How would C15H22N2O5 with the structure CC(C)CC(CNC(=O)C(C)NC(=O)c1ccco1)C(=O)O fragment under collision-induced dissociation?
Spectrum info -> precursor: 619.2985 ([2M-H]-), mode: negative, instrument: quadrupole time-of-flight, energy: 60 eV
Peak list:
| m/z | rel. int. | ion |
|---|---|---|
| 181.062 | 100 | C8H9N2O3- |
| 113.036 | 85 | C4H5N2O2- |
| 309.147 | 21 | C15H21N2O5- |
| 144.102 | 12 | C7H14NO2- |
| 127.076 | 8 | C7H11O2- |
| 115.075 | 3 | C6H11O2- |
